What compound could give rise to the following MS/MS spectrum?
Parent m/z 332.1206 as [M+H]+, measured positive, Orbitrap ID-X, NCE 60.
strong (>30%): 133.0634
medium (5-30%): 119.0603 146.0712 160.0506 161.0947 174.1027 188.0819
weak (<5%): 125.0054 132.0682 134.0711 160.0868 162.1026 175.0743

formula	C17H15F2N3O2
smiles	CCn1c(NC(=O)COc2ccc(F)cc2F)nc2ccccc21
name	2-(2,4-difluorophenoxy)-N-(1-ethyl-1H-benzimidazol-2-yl)acetamide
